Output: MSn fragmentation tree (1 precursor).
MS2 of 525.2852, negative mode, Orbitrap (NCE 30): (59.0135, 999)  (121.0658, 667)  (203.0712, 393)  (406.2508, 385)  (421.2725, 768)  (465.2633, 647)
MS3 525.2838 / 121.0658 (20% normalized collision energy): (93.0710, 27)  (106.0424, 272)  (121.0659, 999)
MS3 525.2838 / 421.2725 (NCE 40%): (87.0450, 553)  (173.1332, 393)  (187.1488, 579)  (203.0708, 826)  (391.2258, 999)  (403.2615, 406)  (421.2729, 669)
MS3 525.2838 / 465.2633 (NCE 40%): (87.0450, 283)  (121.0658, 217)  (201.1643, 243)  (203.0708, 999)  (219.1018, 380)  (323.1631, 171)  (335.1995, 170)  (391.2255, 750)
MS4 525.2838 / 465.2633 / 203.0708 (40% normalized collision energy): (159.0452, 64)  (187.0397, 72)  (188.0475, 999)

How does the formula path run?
C31H41O7-, minus C23H32O6 gives C8H9O-
C31H41O7-, minus C3H4O4 gives C28H37O3-
C31H41O7-, minus C2H4O2 gives C29H37O5-, minus C17H26O2 gives C12H11O3-
Ionized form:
[M-H]-
Anyone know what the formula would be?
C31H42O7
Classification:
Steroids and steroid derivatives / Steroid esters
Which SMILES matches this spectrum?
CC(=O)OC1CC2(C)C(CCC3C4(C)C=CC(=O)C(C)C4C(O)C(=O)C32C)C1=C(CCC=C(C)C)C(=O)O
Assigned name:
Helvolinic acid
Biological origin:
Chaetomidium setosum, Cephalosporium caerulens
